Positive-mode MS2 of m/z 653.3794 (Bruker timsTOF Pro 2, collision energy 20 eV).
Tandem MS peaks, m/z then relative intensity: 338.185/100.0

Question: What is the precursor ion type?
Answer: [2M+Na]+
Question: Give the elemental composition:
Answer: C18H25N3O2
Question: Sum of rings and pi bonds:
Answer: 8
